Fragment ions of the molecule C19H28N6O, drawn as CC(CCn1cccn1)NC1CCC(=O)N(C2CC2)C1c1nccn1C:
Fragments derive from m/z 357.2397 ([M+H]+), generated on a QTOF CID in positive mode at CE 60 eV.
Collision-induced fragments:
> 30 %	81.0450; 82.0653; 83.0605; 95.0608; 110.0608; 123.0923; 133.0767; 150.1002
5–30 %	69.0449; 109.0764; 138.0914; 178.0978
